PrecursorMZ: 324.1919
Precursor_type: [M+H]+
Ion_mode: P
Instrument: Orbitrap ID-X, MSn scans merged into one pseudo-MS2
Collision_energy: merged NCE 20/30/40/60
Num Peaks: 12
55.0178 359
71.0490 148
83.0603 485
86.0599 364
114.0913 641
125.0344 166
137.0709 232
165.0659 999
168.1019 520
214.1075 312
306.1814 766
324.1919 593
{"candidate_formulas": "C16H25N3O4 (+0.4 ppm), C16H31ClFNS (-1.1 ppm), C9H22F5N7 (-3.3 ppm), C17H21N7 (-3.8 ppm), C17H26FN3S (+4.6 ppm); 12 CHNOPSFCl formulas within 5 ppm", "formula": "C16H25N3O4", "smiles": "O=C(CCc1nc(C2CCCC2)no1)N1CCOCC1CCO"}
